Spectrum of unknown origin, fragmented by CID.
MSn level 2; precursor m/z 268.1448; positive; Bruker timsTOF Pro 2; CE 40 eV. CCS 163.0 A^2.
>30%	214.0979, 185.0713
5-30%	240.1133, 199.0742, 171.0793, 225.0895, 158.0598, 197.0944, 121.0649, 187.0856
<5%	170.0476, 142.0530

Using [M+H-NH3]+, the arithmetic 268.1448 + 16.0193 gives 284.1641 Da for M.
Candidate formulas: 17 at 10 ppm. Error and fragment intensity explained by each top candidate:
C8H22ClFN8 +0.3 ppm, 80%
C16H20N4O +1.3 ppm, 100%
C8H24N6O3S +3.6 ppm, 96%
C14H25N2O2P -4.5 ppm, 70%
Formula C16H20N4O matches the most product ion signal (+1.3 ppm, 9 rings plus double bonds).
Fragment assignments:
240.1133 C14H14N3O+, loss of ethylene (C2H4)
225.0895 C13H11N3O+, loss of C3H7
214.0979 C12H12N3O+, loss of C4H6
199.0742 C11H9N3O+, loss of C5H9
185.0713 C11H9N2O+, loss of C5H9N
Explained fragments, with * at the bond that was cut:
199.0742 *N(*)c1nccc(-c2ccc(OC)cc2)n1
185.0713 *c1nccc(-c2ccc(OC)cc2)n1
These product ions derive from c1cc(-c2ccnc(N3CCC(N)CC3)n2)ccc1OC, molecular formula C16H20N4O.
